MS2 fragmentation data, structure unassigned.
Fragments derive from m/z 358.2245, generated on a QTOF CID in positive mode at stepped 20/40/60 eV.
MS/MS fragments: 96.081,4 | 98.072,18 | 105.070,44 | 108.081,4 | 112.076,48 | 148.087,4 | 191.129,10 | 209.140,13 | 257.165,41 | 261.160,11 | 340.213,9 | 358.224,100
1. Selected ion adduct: [M+H]+
2. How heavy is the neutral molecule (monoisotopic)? 357.2165
3. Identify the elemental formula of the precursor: C19H28N5O2+
4. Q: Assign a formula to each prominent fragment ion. 340.213 C19H26N5O+, 261.160 C15H21N2O2+, 257.165 C16H21N2O+, 209.140 C10H17N4O+, 191.129 C10H15N4+, 112.076 C6H10NO+, 105.070 C8H9+, 98.072 C4H8N3+
5. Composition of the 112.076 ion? C6H10NO+
6. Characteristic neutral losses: H2O (water) to 340.213
7. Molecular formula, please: C19H27N5O2
8. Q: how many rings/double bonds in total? 9
9. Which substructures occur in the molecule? amide, alcohol, tertiary amine, benzene ring, piperidine
10. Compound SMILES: Cc1ccccc1CNC(=O)CN1CCCC(O)(Cc2nncn2C)C1
